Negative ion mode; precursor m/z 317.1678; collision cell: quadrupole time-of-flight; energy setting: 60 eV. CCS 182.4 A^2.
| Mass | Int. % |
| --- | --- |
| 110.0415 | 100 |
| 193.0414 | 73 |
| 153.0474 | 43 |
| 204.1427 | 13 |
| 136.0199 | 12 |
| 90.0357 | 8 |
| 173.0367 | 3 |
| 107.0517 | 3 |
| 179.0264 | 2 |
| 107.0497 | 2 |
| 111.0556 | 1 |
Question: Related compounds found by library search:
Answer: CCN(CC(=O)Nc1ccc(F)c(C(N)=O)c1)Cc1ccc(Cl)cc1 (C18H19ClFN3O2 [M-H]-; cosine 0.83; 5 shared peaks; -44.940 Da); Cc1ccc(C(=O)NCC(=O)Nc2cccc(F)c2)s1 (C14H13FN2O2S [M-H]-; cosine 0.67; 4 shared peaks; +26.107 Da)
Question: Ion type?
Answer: [M-H]-
Question: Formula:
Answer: C18H23FN2O2
Question: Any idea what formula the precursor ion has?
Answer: C18H22FN2O2-
Question: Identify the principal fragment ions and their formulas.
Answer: 193.0414 C9H6FN2O2-; 173.0367 C9H5N2O2-; 153.0474 C7H6FN2O-; 136.0199 C7H3FNO-; 110.0415 C6H5FN-
Question: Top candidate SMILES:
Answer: NC(=O)c1cc(NC(=O)CC(C2CCC2)C2CCC2)ccc1F
